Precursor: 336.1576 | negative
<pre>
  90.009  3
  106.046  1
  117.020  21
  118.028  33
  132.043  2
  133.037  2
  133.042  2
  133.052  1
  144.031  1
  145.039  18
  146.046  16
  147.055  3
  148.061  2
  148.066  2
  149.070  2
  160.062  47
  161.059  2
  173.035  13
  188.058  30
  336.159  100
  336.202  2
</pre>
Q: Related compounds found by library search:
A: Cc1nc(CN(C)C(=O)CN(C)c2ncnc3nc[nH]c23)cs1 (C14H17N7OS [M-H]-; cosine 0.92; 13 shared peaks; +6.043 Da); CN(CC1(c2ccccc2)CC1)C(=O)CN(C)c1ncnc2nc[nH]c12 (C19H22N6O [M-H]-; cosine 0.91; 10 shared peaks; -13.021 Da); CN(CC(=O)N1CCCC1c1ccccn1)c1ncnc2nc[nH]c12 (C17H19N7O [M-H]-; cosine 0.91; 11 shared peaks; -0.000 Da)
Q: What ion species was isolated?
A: [M-H]-
Q: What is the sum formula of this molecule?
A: C17H19N7O
Q: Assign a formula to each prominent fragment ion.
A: 188.058 C8H6N5O-, 173.035 C7H3N5O-, 160.062 C7H6N5-, 146.046 C6H4N5-, 117.020 C5HN4-
Q: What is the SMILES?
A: CN(CC(=O)N(Cc1ccccn1)C1CC1)c1ncnc2nc[nH]c12
Q: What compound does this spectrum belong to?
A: N-cyclopropyl-2-[methyl(7H-purin-6-yl)amino]-N-[(pyridin-2-yl)methyl]acetamide
Q: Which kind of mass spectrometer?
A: Bruker timsTOF Pro 2
Q: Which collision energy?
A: stepped 20/40/60 eV
Q: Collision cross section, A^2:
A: 176.8
